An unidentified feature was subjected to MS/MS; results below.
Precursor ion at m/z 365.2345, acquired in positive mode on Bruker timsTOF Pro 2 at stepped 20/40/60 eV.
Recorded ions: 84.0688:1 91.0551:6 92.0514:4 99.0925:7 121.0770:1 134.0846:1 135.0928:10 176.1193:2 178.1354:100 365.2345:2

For [M+H]+ the neutral molecule weighs 365.2345 - 1.0073 = 364.2272.
formula_candidates=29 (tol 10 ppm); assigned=C22H28N4O; error=+2.5 ppm; rdbe=11
Main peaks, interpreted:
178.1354 C10H16N3+, loss of C12H13NO
135.0928 C8H11N2+, loss of C14H18N2O
99.0925 C5H11N2+, loss of C17H18N2O
92.0514 C6H6N+, loss of C16H23N3O
91.0551 C7H7+, loss of C15H22N4O; benzyl/tropylium
Annotated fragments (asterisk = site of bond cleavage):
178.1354 *N1CCN(Cc2ccccn2)CC1
99.0925 *CN1CCN(*)CC1
92.0514 *Cc1ccccn1
91.0551 *Cc1ccccc1
Identity: N-(1-cyclopropyl-2-phenylethyl)-4-[(pyridin-2-yl)methyl]piperazine-1-carboxamide, C22H28N4O, structure N(C(=O)N1CCN(Cc2ccccn2)CC1)C(Cc1ccccc1)C1CC1.
